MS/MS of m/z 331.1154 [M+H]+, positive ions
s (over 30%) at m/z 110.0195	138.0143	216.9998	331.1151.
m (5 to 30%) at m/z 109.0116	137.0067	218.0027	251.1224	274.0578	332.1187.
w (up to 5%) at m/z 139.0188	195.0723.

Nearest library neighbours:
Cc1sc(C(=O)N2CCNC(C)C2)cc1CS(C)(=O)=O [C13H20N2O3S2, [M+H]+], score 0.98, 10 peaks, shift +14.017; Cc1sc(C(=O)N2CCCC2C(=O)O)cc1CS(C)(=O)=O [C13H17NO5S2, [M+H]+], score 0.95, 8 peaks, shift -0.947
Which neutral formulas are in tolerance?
C14H22N2O3S2 (+2.8 ppm), C9H14F4N6O3 (+5.4 ppm), C14H22F4S2 (-5.4 ppm), C14H17ClF2N4O (+6.8 ppm), C16H23ClO3S (+7.5 ppm); 69 CHNOPSFCl formulas within 10 ppm
What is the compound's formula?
C14H22N2O3S2
Suggested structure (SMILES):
Cc1sc(C(=O)N2CC(C)NC(C)C2)cc1CS(C)(=O)=O
Instrument:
Bruker timsTOF Pro 2
Which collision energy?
20/40/60 eV combined
CCS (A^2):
177.8
